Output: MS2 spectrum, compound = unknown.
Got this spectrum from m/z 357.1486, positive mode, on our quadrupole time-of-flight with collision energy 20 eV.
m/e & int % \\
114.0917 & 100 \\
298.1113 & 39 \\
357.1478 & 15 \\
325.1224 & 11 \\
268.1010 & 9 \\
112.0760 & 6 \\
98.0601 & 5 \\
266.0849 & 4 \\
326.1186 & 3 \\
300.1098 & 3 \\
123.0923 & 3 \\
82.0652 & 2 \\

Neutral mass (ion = [M+H]+): 357.1486 - 1.0073 = 356.1413 Da.
The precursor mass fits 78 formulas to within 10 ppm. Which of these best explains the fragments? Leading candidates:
C14H18F2N6O3 +1.3 ppm, 98%
C16H24N2O5S +2.1 ppm, 98%
C18H21N4O2P +3.1 ppm, 98%
Tied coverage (C16H24N2O5S / C14H18F2N6O3). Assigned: C16H24N2O5S | +2.1 ppm | RDBE 6
Key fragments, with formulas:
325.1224 C15H21N2O4S+, loss of methanol (CH4O)
298.1113 C14H20NO4S+, loss of C2H5NO
268.1010 C13H18NO3S+, loss of C3H7NO2
114.0917 C6H12NO+, loss of C10H13NO4S
112.0760 C6H10NO+, loss of C10H15NO4S
Which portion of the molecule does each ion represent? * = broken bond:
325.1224 *CC1(C(=O)NC)CCCN1S(=O)(=O)c1cccc(OCC)c1
298.1113 *C1(COC)CCCN1S(=O)(=O)c1cccc(OCC)c1
268.1010 *CC1(*)CCCN1S(=O)(=O)c1cccc(OCC)c1
114.0917 *N1CCCC1(*)COC
Annotation: CCOc1cccc(S(=O)(=O)N2CCCC2(COC)C(=O)NC)c1, C16H24N2O5S
